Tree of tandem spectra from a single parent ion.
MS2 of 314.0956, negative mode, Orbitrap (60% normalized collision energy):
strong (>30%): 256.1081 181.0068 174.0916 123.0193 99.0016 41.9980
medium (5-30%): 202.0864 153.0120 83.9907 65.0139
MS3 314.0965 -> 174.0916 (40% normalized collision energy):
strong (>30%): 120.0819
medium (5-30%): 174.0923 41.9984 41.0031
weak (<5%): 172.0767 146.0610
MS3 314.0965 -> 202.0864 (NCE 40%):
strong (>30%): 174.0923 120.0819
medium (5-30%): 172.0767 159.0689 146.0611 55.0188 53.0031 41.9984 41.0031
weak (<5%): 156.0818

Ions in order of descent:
C16H16N3O2S- -(C5H4N2OS)-> C11H12NO-
C16H16N3O2S- -(C4H4N2S)-> C12H12NO2-
ADDUCT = [M-H]-
FORMULA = C16H17N3O2S
NAME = 1-(3,5-dimethylphenyl)-5-oxo-N-(1,3-thiazol-2-yl)pyrrolidine-3-carboxamide
SMILES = Cc1cc(C)cc(N2CC(C(=O)Nc3nccs3)CC2=O)c1
